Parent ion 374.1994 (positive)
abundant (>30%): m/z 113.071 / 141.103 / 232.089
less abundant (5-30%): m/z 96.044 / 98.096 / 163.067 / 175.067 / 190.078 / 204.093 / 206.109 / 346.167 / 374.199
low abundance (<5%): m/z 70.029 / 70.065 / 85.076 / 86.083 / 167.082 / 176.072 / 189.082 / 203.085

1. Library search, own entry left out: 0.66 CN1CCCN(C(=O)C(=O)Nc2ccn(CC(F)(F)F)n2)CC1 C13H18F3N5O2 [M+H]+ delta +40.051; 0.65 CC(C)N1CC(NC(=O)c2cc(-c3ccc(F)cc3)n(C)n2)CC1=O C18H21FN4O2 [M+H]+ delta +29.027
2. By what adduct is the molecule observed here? [M+H]+
3. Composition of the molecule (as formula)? C19H24FN5O2
4. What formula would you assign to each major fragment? 232.089 C12H11FN3O+, 204.093 C11H11FN3+, 190.078 C10H9FN3+, 141.103 C7H13N2O+, 113.071 C5H9N2O+
5. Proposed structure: CN(C)C1CCN(C(=O)C(=O)N2CCN(c3ccc(F)cc3C#N)CC2)C1
6. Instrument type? Bruker timsTOF Pro 2
7. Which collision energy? 40 eV
8. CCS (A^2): 185.7
